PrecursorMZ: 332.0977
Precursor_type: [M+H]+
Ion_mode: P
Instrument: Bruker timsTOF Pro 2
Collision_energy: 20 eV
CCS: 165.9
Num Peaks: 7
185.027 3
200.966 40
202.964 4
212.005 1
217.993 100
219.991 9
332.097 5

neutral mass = 331.0895
precursor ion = C13H23BrN3O2+
formula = C13H22BrN3O2
rdbe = 4
smiles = Cc1c(Br)c(C(=O)NC(C)(C)C(C)(C)CO)nn1C
